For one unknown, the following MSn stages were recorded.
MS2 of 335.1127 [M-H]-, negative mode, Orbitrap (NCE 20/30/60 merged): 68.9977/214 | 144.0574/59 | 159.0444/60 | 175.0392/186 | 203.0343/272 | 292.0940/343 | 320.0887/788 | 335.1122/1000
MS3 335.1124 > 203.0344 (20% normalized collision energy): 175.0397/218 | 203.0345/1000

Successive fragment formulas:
C17H19O7- -(C6H12O3)-> C11H7O4-
Neutral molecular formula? C17H20O7
Best-matching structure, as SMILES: COCCOCCc1c(C)c2cc(OC)c(O)c(C=O)c2oc1=O
